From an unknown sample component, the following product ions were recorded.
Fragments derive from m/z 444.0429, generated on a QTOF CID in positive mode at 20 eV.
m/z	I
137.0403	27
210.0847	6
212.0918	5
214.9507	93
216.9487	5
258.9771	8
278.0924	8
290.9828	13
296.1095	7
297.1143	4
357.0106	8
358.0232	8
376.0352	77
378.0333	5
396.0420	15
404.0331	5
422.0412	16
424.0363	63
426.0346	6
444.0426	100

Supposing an [M+H]+ ion, M works out to 444.0429 - 1.0073 = 443.0356 Da.
Allowing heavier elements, C19H17BrF3NO3 fits at +2.8 ppm (RDBE 10).
Key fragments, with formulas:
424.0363 C19H17BrF2NO3+, loss of hydrogen fluoride (FH)
404.0331 C19H16BrFNO3+, loss of F2H2
358.0232 C18H14BrFNO+, loss of CH4F2O2
214.9507 C8H5BrFO+, loss of C11H13F2NO2
Product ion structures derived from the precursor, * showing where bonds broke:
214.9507 *C(=O)c1c(F)ccc(C)c1Br
The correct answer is 4-(2-bromo-6-fluoro-3-methylbenzoyl)-2-[3-(difluoromethoxy)phenyl]morpholine, C19H17BrF3NO3, SMILES Cc1ccc(F)c(C(=O)N2CCOC(c3cccc(OC(F)F)c3)C2)c1Br.
